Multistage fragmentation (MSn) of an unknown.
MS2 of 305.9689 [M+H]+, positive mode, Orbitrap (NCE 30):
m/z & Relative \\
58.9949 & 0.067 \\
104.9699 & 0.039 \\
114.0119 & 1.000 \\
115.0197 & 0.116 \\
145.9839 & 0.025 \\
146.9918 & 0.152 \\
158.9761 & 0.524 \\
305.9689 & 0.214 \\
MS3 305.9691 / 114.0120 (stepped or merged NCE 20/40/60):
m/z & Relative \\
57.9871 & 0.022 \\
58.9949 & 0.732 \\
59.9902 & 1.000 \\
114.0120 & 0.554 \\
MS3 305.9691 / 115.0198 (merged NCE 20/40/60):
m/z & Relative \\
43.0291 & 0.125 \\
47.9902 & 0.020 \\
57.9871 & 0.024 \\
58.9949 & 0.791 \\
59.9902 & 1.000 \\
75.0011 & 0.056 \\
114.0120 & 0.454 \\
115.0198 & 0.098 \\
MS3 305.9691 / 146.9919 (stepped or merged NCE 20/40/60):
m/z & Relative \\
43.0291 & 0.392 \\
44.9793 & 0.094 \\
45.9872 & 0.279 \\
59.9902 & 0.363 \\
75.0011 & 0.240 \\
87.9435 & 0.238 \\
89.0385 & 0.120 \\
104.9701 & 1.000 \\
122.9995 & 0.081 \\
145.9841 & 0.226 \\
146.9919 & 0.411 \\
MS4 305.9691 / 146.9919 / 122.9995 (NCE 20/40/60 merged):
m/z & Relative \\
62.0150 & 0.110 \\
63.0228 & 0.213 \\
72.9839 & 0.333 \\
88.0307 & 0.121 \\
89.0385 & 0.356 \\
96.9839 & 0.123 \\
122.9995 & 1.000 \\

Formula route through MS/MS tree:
C10H10Cl2N3S2+, minus C7H6Cl2S gives C3H4N3S+
C10H10Cl2N3S2+, minus C7H5Cl2S gives C3H5N3S+
C10H10Cl2N3S2+, minus C7H5Cl2 gives C3H5N3S2+
Provide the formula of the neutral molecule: C10H9Cl2N3S2. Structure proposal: c1cc(Cl)cc(Cl)c1CSCc1nnc(N)s1.
